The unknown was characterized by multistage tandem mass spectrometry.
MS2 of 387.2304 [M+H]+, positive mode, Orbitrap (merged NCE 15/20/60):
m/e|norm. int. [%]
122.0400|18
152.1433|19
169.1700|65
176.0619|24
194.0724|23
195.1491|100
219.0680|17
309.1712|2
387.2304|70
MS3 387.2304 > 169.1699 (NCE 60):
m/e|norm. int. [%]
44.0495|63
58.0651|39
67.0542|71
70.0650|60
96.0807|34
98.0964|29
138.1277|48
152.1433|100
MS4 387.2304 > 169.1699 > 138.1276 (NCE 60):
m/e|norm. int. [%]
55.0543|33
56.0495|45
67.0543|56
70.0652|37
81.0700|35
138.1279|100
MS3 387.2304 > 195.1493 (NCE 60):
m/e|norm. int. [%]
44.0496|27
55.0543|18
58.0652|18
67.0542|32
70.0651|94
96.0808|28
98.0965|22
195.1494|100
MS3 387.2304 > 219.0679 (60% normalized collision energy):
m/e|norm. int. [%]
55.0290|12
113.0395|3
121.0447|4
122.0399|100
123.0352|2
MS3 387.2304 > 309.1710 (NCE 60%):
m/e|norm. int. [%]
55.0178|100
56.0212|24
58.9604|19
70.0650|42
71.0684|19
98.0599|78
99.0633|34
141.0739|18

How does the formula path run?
C20H28FN6O+ -(C10H7FN4O)-> C10H21N2+ -(CH5N)-> C9H16N+
C20H28FN6O+ -(C9H9FN4)-> C11H19N2O+
C20H28FN6O+ -(C10H20N2)-> C10H8FN4O+
C20H28FN6O+ -(C2H7FN2)-> C18H21N4O+
FORMULA	C20H27FN6O
SMILES	CN1CCC(C2CCN(C(=O)NCc3nc(-c4ccc(F)cc4)n[nH]3)C2)CC1
